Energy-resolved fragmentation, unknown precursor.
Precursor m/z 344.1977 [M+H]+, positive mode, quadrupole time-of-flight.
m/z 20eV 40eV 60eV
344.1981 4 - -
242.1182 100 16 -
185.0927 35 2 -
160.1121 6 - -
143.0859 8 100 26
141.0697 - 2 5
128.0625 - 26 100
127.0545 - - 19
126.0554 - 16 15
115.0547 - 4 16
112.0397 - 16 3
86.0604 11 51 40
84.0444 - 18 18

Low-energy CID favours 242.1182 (C15H16NO2+), whereas high-energy CID favours 128.0625 (C10H8+).
1. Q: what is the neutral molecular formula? C19H25N3O3
2. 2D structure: CC(=O)NCCNC(=O)CCC(=O)N1CC=C(c2ccccc2)CC1
